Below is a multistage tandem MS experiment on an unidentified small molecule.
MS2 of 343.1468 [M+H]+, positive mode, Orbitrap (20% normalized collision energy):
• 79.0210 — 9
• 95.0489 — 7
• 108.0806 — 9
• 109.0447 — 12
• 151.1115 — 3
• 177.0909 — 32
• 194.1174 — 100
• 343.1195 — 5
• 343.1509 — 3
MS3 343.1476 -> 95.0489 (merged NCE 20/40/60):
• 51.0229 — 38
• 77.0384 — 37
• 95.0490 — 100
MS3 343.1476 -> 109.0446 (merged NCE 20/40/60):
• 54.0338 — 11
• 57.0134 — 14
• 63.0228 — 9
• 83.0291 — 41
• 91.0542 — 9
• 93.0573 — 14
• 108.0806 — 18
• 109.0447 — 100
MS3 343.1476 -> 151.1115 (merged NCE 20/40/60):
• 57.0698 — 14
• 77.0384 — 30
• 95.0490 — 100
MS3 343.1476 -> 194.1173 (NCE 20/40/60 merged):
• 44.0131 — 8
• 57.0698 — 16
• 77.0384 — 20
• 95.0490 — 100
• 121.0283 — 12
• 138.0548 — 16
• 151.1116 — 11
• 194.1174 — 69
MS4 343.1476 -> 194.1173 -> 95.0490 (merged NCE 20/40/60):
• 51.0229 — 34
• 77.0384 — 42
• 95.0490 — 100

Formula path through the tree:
C19H23N2O2S+ -(C13H16N2OS)-> C6H7O+
C19H23N2O2S+ -(C9H8N2OS)-> C10H15O+
C19H23N2O2S+ -(C8H7NS)-> C11H16NO2+ -(C5H9NO)-> C6H7O+
formula: C19H22N2O2S
smiles: CCCCOc1cccc(C(=O)NC(=S)Nc2ccc(C)cc2)c1
